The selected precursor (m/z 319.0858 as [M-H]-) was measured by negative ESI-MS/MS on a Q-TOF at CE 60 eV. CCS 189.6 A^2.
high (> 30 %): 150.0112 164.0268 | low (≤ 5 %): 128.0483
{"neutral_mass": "320.0928", "candidate_formulas": "C16H17ClN2O3 (+1.0 ppm), C12H10F2N8O (-4.6 ppm), C11H19F3O5S (+8.0 ppm); 76 CHNOPSFCl formulas within 10 ppm", "formula": "C16H17ClN2O3", "precursor_ion": "C16H16ClN2O3-", "fragments": "164.0268 C9H7ClN-, 150.0112 C8H5ClN-", "smiles": "Cn1c(C(=O)N2CCC(C(=O)O)CC2)c(Cl)c2ccccc21"}
